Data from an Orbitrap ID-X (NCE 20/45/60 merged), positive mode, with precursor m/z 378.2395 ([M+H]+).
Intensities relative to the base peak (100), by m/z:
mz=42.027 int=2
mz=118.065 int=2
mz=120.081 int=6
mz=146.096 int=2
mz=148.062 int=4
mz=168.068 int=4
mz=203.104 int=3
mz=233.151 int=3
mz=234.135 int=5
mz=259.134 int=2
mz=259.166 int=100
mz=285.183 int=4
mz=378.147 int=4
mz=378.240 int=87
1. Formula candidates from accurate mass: C17H32FN3O5 (-1.0 ppm), C21H27N7 (-1.5 ppm), C18H33F2N3OS (+2.6 ppm), C18H36FN3S2 (-3.3 ppm), C18H28FN7O (-4.5 ppm); 15 CHNOPSFCl formulas within 5 ppm
2. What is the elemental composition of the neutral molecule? C21H27N7
3. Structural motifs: aniline nitrogen; benzene ring; piperidine; piperazine; pyrazole; pyrimidine
4. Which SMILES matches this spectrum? Cn1ncc2c(N3CCCCC3)nc(N3CCN(c4ccccc4)CC3)nc21
